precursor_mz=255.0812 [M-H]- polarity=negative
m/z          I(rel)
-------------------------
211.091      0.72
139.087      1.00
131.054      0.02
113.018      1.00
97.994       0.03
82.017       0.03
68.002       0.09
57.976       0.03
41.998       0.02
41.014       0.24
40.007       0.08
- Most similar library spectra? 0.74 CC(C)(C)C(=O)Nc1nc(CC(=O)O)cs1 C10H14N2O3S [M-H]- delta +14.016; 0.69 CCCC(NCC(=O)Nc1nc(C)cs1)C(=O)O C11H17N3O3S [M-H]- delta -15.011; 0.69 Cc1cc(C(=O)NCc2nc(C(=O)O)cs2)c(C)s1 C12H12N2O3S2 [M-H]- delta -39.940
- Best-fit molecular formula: C11H16N2O3S
- Determine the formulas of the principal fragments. 211.091 C10H15N2OS-, 113.018 C4H5N2S-
- Losses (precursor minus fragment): CO2 (carbon dioxide) to 211.091
- Connectivity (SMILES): CC(C)(C)CC(=O)Nc1nc(CC(=O)O)cs1
- Instrument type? Orbitrap ID-X, MSn scans merged into one pseudo-MS2
- CE: stepped or merged NCE 15/20/40/60
